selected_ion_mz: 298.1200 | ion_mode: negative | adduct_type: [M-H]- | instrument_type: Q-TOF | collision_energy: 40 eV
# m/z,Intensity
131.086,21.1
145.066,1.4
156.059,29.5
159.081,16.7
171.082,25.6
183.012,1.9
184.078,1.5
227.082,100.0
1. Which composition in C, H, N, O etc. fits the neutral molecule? C16H17N3O3
2. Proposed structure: CCc1ccc2oc(C(=O)Nc3nonc3CC)c(C)c2c1
3. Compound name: 5-ethyl-N-(4-ethyl-1,2,5-oxadiazol-3-yl)-3-methyl-1-benzofuran-2-carboxamide
